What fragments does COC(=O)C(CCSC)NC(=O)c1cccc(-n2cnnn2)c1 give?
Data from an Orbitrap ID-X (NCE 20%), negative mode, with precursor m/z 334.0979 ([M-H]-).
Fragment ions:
Mid at m/z 155.0476	199.0373	199.0735	230.0741	306.0899.
High at m/z 46.9955 [CH3S-]	117.0448	142.0399	182.0709	198.0657	213.0528	226.0604	246.0687	274.0638	302.0695 [C13H12N5O2S-]	334.0956 [C14H16N5O3S-].
